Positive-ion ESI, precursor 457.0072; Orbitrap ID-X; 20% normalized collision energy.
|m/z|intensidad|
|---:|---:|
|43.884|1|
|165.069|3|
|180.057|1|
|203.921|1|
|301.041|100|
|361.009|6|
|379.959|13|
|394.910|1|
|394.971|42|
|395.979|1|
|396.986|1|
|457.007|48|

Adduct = [M+H]+
Formula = C17H15BrClFN4O3
Class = Organoheterocyclic compounds > Benzimidazoles
Smiles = Cn1cnc2c(F)c(Nc3ccc(Br)cc3Cl)c(C(=O)NOCCO)cc21
Name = Selumetinib
